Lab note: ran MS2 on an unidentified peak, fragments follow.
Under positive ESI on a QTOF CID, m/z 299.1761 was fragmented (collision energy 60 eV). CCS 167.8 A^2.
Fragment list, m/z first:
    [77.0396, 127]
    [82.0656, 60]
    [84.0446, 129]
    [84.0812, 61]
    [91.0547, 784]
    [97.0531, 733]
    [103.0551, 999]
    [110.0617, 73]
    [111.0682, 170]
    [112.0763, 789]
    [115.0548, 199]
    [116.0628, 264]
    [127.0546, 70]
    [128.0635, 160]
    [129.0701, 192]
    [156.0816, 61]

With [M+H]+ as the ion type, we get M = 299.1761 - 1.0073 = 298.1688.
Candidates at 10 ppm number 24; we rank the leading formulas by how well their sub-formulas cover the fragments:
C18H22N2O2 +2.3 ppm, 100%
C11H19FN8O +7.5 ppm, 97%
C15H23FN2O3 -1.5 ppm, 89%
C15H26N2O2S -9.0 ppm, 86%
Result: C18H22N2O2 (+2.3 ppm, RDBE 9). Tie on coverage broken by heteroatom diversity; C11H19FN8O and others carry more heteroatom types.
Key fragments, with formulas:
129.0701 C10H9+, loss of C8H14N2O2
128.0635 C10H8+, loss of C8H15N2O2
116.0628 C9H8+, loss of C9H15N2O2
115.0548 C9H7+, loss of C9H16N2O2
112.0763 C6H10NO+, loss of C12H13NO
111.0682 C6H9NO+, loss of C12H14NO
103.0551 C8H7+, loss of C10H16N2O2
97.0531 C5H7NO+, loss of C13H16NO
91.0547 C7H7+, loss of C11H16N2O2
Bond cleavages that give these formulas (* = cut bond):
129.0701 *CC1(c2ccccc2)CC1
116.0628 *C1(c2ccccc2)CC1
115.0548 *C1(c2ccccc2)CC1
112.0763 *c1oc(CC)nc1C
Structure: CCc1nc(C)c(C(=O)N(C)CC2(c3ccccc3)CC2)o1 (C18H22N2O2).
